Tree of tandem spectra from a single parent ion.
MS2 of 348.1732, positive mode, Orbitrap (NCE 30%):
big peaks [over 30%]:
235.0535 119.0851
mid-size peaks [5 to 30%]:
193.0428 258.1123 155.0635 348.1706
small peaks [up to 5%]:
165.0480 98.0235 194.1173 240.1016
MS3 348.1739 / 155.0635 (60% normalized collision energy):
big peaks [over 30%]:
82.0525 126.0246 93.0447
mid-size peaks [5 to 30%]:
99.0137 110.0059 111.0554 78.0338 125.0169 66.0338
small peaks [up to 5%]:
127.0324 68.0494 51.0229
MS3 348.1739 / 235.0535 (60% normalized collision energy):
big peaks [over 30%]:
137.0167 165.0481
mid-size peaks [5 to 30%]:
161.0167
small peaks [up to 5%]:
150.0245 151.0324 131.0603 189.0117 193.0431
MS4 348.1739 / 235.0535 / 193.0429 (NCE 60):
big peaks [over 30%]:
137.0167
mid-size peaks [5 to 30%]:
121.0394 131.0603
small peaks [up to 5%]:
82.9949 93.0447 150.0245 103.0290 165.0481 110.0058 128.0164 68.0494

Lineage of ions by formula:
C18H26N3O2S+, minus C11H15NO2 gives C7H11N2S+
C18H26N3O2S+, minus C7H15N gives C11H11N2O2S+, minus C2H2O gives C9H9N2OS+
Adduct	[M+H]+
Formula	C18H25N3O2S
Smiles	CCN1C(=O)C(CC(=O)NC2CCCCCC2)Sc2ncccc21
Name	N-CYCLOHEPTYL-2-{1-ETHYL-2-OXO-1H,2H,3H-PYRIDO[2,3-B][1,4]THIAZIN-3-YL}ACETAMIDE
